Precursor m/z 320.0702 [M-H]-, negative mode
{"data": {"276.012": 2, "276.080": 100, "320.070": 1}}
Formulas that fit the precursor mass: C14H15N3O4S (-2.6 ppm), C10H18ClF2NO6 (-5.0 ppm), C11H13F6NO3 (-7.7 ppm); 72 CHNOPSFCl formulas within 10 ppm
Which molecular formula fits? C14H15N3O4S
Total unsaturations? 9
Elucidated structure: c1cc(C(=O)N2CCC(c3nc(C)no3)CC2)sc1C(=O)O
Which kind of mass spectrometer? Bruker timsTOF Pro 2
Energy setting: 20 eV
CCS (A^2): 207.7
